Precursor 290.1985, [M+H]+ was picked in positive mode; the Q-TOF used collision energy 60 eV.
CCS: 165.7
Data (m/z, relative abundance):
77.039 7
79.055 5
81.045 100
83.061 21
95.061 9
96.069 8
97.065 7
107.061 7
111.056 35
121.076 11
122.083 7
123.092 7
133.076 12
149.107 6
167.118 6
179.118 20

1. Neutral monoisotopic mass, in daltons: 289.1903
2. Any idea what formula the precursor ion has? C15H24N5O+
3. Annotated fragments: 179.118 C10H15N2O+; 133.076 C8H9N2+; 121.076 C7H9N2+; 111.056 C5H7N2O+; 96.069 C5H8N2+; 95.061 C5H7N2+; 83.061 C4H7N2+; 81.045 C4H5N2+
4. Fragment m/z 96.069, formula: C5H8N2+
5. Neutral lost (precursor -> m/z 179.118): C5H9N3
6. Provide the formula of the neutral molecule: C15H23N5O
7. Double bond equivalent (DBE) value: 7
8. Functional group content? tertiary amine, imidazole, pyrazole
9. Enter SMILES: CN(Cc1cc[nH]n1)CC1CCCOC1c1nccn1C
